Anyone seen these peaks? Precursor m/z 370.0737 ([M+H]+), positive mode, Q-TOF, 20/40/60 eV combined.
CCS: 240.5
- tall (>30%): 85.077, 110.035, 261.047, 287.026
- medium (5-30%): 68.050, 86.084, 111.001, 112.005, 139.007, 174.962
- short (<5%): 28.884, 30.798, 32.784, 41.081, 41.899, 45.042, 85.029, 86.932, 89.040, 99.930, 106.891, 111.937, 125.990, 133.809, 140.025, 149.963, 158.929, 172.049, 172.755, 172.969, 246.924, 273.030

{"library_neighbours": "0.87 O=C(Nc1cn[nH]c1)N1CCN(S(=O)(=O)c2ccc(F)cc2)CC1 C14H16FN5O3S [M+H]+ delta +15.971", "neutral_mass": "369.0662", "candidate_formulas": "C14H16ClN5O3S (+0.5 ppm), C9H19ClF2N3O6P (-1.0 ppm), C11H14ClF2N5O5 (+3.4 ppm), C14H21ClFNO3S2 (+7.8 ppm); 138 CHNOPSFCl formulas within 10 ppm", "formula": "C14H16ClN5O3S", "fragments": "287.026 C11H12ClN2O3S+; 261.047 C10H14ClN2O2S+; 174.962 C6H4ClO2S+; 110.035 C4H4N3O+; 85.077 C4H9N2+", "smiles": "O=C(Nc1cn[nH]c1)N1CCN(S(=O)(=O)c2ccccc2Cl)CC1"}
